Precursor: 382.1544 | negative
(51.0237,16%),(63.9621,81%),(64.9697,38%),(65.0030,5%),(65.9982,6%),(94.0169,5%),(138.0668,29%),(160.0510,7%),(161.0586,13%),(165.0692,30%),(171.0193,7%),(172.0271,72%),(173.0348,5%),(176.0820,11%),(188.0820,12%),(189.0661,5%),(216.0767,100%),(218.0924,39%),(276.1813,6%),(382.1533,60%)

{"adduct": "[M-H]-", "formula": "C16H25N5O4S", "fragments": "176.0820 C9H10N3O-, 165.0692 C5H13N2O2S-, 138.0668 C6H8N3O-, 64.9697 HO2S-, 63.9621 O2S-, 51.0237 C4H3-", "smiles": "Cc1oc(-c2[nH]ncc2C(=O)N(C)C)cc1S(=O)(=O)NCCCN(C)C", "name": "5-(4-{[3-(DIMETHYLAMINO)PROPYL]SULFAMOYL}-5-METHYLFURAN-2-YL)-N,N-DIMETHYL-1H-PYRAZOLE-4-CARBOXAMIDE", "instrument": "Orbitrap ID-X, MSn scans merged into one pseudo-MS2", "collision_energy": "stepped or merged NCE 20/30/40/60"}
